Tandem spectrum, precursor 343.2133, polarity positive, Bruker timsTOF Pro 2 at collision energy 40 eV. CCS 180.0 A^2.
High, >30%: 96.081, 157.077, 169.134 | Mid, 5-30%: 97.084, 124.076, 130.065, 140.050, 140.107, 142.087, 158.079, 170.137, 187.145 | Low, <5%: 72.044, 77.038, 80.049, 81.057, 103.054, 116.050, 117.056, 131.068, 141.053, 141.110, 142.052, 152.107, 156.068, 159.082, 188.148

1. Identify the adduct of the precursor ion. [M+H]+
2. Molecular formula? C19H26N4O2
3. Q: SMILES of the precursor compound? c1(-c2n[nH]cc2CN2CCCC(O)(CC(=O)N(C)C)C2)ccccc1
